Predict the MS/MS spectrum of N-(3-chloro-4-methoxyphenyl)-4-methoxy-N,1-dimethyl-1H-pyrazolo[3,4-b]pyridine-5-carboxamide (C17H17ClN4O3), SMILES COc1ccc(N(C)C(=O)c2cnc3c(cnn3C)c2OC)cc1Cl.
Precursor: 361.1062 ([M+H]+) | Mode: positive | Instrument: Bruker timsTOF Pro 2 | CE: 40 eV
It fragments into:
strong (>30%): 162.067 [C8H8N3O+] 190.062 [C9H8N3O2+] 192.077 [C9H10N3O2+]
medium (5-30%): 132.057 [C7H6N3+] 134.072 [C7H8N3+] 147.044 [C9H7O2+] 176.046 361.106 [C17H18ClN4O3+]
Ion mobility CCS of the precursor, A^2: 180.7
